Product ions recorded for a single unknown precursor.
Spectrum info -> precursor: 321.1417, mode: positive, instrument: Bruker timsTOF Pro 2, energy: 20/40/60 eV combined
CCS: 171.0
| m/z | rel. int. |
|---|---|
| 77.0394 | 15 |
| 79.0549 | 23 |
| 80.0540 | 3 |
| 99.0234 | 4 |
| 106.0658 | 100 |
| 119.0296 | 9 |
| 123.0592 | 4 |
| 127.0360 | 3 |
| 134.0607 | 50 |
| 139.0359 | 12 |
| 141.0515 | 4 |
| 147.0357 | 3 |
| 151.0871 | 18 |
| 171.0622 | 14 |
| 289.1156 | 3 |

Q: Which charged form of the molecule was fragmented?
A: [M+H]+
Q: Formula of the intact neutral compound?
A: C17H18F2N2O2
Q: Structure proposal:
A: COCC(NC(=O)c1[nH]ccc1C1CC1)c1ccc(F)c(F)c1
